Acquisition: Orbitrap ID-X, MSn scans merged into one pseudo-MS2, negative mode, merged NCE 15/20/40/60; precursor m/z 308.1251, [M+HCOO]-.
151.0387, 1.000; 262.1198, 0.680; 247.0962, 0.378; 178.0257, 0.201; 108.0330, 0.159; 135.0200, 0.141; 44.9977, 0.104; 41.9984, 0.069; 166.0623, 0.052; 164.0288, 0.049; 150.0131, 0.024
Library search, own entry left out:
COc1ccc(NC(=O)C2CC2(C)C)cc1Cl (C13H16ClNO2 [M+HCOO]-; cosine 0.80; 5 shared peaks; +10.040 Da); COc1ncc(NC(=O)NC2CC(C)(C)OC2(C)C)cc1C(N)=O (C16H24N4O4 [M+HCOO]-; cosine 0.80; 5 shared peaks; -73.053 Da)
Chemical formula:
C13H17N3O3
What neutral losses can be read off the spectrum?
CH2O2 (formic acid from the adduct) to 262.1198
Class-specific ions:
41.9984 = cyanate
Unsaturation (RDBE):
7
2D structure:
COc1ncc(NC(=O)C2CC2(C)C)cc1C(N)=O
